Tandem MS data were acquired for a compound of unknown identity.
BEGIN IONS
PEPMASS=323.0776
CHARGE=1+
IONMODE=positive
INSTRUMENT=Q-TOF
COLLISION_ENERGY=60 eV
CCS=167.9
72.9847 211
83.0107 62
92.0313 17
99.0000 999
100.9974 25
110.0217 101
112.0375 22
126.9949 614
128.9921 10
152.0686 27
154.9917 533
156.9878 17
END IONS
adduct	[M+H]+
formula	C13H14ClF3N2O2
groups	amide; phenol; tertiary amine; benzene ring; pyrrolidine; trifluoromethyl; aryl chloride
smiles	O=C(NC1CCN(CC(F)(F)F)C1)c1cc(O)ccc1Cl
